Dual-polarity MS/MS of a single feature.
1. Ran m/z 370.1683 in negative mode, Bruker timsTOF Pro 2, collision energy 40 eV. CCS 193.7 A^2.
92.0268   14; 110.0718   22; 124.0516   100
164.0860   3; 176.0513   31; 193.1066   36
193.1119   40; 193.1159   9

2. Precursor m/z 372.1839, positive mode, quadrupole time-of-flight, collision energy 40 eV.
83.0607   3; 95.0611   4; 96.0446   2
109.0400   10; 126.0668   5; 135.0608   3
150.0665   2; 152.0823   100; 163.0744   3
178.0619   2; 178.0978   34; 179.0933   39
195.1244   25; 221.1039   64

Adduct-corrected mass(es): 371.1756 from 370.1683 as [M-H]-, 371.1766 from 372.1839 as [M+H]+.
formula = C19H22FN5O2
fragments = from the [M-H]- precursor, 193.1159 C11H14FN2-; 176.0513 C10H7FNO-; 124.0516 C5H6N3O-; 110.0718 C5H8N3-
smiles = COc1ccnc(N2CCN(C(=O)NC3CC3c3cccc(F)c3)CC2)n1
name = N-[(1R,2S)-2-(3-fluorophenyl)cyclopropyl]-4-(4-methoxypyrimidin-2-yl)piperazine-1-carboxamide
